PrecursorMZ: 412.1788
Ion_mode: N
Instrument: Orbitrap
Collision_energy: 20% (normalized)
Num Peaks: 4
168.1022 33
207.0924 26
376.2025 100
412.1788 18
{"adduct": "[M+Cl]-", "candidate_formulas": "C13H25F2N9O2 (-1.4 ppm), C16H24FN9O (+1.6 ppm), C23H27N3O2 (-2.5 ppm); 21 CHNOPSFCl formulas within 5 ppm", "formula": "C23H27N3O2", "fragments": "376.2025 C23H26N3O2-, 207.0924 C14H11N2-, 168.1022 C9H14NO2-", "smiles": "O=C(NC1CCCCCC1CO)C(c1ccccc1)n1cnc2ccccc21"}
